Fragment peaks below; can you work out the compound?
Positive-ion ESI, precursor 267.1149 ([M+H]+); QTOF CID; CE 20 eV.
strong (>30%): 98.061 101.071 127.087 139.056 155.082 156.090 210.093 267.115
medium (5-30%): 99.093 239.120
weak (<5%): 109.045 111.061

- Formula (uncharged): C13H15FN2O3
- In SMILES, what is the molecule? CC(Oc1cccc(F)c1)C(=O)N1CCNC(=O)C1
- Assigned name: 4-[2-(3-fluorophenoxy)propanoyl]piperazin-2-one
